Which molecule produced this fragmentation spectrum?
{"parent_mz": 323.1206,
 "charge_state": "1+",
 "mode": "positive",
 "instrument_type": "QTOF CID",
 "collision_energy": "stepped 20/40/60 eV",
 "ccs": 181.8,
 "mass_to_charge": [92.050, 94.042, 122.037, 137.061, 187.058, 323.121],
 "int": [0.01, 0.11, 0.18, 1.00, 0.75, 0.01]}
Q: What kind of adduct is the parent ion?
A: [M+H]+
Q: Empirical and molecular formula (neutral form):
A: C16H16F2N2O3
Q: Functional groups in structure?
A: amide; methoxy; benzene ring; pyridine
Q: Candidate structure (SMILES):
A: COc1cc(CNC(=O)c2cccc(C)n2)ccc1OC(F)F
